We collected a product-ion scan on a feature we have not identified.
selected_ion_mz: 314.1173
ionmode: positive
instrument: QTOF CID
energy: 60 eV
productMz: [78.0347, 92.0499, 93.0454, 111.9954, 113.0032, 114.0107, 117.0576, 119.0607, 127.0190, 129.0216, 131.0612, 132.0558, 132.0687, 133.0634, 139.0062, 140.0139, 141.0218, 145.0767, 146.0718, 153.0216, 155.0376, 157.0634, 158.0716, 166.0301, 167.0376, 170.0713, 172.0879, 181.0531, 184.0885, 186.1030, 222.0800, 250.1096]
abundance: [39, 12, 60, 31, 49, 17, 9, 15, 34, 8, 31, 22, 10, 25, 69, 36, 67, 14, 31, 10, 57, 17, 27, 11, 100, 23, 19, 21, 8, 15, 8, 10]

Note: [M+H]+ assumed; M = 314.1173 - 1.0073 = 313.1100 Da.
Within 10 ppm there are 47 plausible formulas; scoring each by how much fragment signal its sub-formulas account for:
C12H17FN5O2P -1.2 ppm, 100%
C16H16ClN5 +1.9 ppm, 100%
C14H12FN7O +4.1 ppm, 97%
Coverage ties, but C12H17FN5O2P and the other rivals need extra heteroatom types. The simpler C16H16ClN5 is right (+1.9 ppm; RDBE 11).
Top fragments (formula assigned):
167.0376 C8H8ClN2+, loss of C8H9N3
155.0376 C7H8ClN2+, loss of C9H9N3
141.0218 C6H6ClN2+, loss of C10H11N3
140.0139 C6H5ClN2+, loss of C10H12N3
139.0062 C6H4ClN2+, loss of C10H13N3
131.0612 C8H7N2+, loss of C8H10ClN3
113.0032 C5H4ClN+, loss of C11H13N4
93.0454 C5H5N2+, loss of C11H12ClN3
78.0347 C5H4N+, loss of C11H13ClN4
Interpreted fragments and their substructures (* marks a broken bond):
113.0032 *c1ccncc1Cl
78.0347 *c1ccncc1*
The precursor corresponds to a C16H16ClN5 species with structure Clc1cnccc1N1CCCC(c2nnc3ccccn23)C1.
